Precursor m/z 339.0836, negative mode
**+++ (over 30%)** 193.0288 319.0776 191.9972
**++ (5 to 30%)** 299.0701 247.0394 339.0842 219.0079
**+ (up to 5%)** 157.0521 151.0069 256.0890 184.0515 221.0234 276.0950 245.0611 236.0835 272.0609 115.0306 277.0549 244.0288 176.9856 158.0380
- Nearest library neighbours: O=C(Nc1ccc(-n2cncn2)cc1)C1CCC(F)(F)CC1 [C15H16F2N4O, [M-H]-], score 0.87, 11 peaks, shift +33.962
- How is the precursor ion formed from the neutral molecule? [M-H]-
- Provide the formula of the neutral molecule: C15H15ClF2N4O
- Write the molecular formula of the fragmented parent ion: C15H14ClF2N4O-
- Main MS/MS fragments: 319.0776 C15H13ClFN4O-, 299.0701 C15H12ClN4O-, 247.0394 C11H8ClN4O-, 219.0079 C9H4ClN4O-, 193.0288 C8H6ClN4-, 157.0521 C8H5N4-
- Give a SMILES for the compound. O=C(Nc1ccc(-n2cncn2)c(Cl)c1)C1CCC(F)(F)CC1
- Which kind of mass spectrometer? Bruker timsTOF Pro 2
- CE: 40 eV
- CCS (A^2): 178.2
